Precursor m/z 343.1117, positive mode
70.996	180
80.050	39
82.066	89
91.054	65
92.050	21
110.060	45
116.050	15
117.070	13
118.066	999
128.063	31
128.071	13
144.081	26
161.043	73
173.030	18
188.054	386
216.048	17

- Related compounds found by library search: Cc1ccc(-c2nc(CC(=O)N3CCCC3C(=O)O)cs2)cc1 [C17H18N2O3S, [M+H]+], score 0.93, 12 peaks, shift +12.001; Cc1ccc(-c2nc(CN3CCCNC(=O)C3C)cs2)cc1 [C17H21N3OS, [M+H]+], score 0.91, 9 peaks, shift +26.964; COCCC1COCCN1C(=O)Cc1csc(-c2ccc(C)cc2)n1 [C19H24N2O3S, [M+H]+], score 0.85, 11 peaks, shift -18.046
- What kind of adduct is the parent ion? [M+H]+
- Give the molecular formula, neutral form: C18H18N2O3S
- The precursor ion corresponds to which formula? C18H19N2O3S+
- Fragment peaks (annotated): 188.054 C11H10NS+; 110.060 C6H8NO+; 91.054 C7H7+; 82.066 C5H8N+; 80.050 C5H6N+
- What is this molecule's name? (1R,5S,6R)-3-{2-[2-(4-methylphenyl)-1,3-thiazol-4-yl]acetyl}-3-azabicyclo[3.1.0]hexane-6-carboxylic acid
- Structure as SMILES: Cc1ccc(-c2nc(CC(=O)N3CC4C(C3)C4C(=O)O)cs2)cc1
- Instrument: Bruker timsTOF Pro 2
- CE: 60 eV
- Collision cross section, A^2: 186.7
